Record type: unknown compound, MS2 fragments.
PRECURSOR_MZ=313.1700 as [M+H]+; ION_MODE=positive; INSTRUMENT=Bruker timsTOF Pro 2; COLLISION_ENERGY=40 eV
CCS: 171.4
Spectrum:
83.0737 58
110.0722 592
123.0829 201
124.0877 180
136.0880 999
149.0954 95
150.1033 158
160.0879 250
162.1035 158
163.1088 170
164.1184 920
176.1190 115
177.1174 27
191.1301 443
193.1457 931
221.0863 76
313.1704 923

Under [M+H]+, neutral M equals 313.1700 - 1.0073 = 312.1627 Da.
Taking C14H24N4O2S from the 28 candidates at 10 ppm (+2.3 ppm error, RDBE 5).
Breaking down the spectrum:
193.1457 C10H17N4+, loss of C4H8O2S
191.1301 C10H15N4+, loss of C4H10O2S
164.1184 C9H14N3+, loss of C5H11NO2S
136.0880 C7H10N3+, loss of C7H15NO2S
110.0722 C5H8N3+, loss of C9H17NO2S
Annotated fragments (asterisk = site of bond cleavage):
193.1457 *N1CCCC(c2nnc3n2CCC3)C1
191.1301 *N1CCCC(c2nnc3n2CCC3)C1
110.0722 *c1nnc2n1CCC2
Verdict: CC(C)CS(=O)(=O)N1CCCC(c2nnc3n2CCC3)C1 (formula C14H24N4O2S).
